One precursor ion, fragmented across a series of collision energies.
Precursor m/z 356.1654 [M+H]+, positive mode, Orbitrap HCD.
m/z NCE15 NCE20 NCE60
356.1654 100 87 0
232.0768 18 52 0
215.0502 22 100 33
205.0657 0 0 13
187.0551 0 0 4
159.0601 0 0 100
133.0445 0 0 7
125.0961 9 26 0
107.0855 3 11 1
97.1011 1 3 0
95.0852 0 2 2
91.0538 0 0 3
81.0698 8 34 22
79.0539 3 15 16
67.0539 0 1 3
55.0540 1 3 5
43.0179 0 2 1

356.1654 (C21H23FNO3+) rules the low-energy spectrum, and 159.0601 (C11H8F+) rules the high-energy one.
Propose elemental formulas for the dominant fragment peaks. 232.0768 C13H11FNO2+; 215.0502 C13H8FO2+; 159.0601 C11H8F+; 125.0961 C8H13O+; 107.0855 C8H11+; 81.0698 C6H9+; 79.0539 C6H7+
Formula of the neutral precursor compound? C21H22FNO3
Output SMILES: O=C(NC1CCC12CCOCC2)c1cccc(Oc2ccc(F)cc2)c1
